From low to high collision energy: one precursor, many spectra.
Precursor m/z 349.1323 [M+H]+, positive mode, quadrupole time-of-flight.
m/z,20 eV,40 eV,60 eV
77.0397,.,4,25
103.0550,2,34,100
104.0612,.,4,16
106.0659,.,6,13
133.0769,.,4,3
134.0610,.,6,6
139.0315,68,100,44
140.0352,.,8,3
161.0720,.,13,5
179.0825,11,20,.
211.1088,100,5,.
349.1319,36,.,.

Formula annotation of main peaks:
139.0315 C8H8Cl+; 106.0659 C7H8N+; 103.0550 C8H7+; 77.0397 C6H5+
Identify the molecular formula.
C18H21ClN2O3
Best-matching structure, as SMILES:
C1CC(c2ocnc2C(=O)OC)CCN1C(C)c1ccc(Cl)cc1
